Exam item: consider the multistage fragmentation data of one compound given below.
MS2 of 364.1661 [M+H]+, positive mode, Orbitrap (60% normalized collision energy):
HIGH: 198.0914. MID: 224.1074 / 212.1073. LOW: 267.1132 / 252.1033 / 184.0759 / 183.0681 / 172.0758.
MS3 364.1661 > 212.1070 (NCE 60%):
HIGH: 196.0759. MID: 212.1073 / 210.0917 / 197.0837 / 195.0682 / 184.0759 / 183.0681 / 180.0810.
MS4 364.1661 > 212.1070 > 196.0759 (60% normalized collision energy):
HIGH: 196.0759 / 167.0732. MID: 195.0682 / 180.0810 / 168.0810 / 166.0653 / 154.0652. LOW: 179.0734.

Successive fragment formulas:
C21H22N3O3+ -(C7H8N2O2)-> C14H14NO+ -(CH4)-> C13H10NO+
{"formula": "C21H21N3O3", "np_class": "Alkaloids; Anthranilic acid alkaloids; Benzodiazepine alkaloids", "smiles": "c1ccc2c(c1)NC1(CC3C(=O)N4CCC=C4C(=O)N3C=CC1(C)C)C2=O", "name": "Austamide"}
